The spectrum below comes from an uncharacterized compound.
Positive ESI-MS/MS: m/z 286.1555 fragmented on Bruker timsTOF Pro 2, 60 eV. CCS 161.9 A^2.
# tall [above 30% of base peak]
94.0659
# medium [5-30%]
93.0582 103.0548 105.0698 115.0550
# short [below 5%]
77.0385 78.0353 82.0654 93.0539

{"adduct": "[M+H]+", "formula": "C16H19N3O2", "smiles": "Cn1cccc1CNC(=O)NC1c2ccccc2CC1O"}
